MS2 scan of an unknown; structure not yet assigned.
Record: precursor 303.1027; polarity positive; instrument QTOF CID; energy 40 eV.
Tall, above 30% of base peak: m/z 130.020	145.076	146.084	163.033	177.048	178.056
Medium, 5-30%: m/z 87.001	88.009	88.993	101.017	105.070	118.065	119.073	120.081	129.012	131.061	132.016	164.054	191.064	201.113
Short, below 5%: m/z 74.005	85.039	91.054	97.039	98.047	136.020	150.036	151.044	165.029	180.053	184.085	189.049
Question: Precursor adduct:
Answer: [M+H]+
Question: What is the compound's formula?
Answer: C13H14N6OS
Question: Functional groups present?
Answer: thioether; benzene ring
Question: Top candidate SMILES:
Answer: Cc1cc(C)cc(-n2nnnc2SCc2nnc(C)o2)c1
Question: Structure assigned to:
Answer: 1-(3,5-dimethylphenyl)-5-{[(5-methyl-1,3,4-oxadiazol-2-yl)methyl]sulfanyl}-1H-1,2,3,4-tetrazole
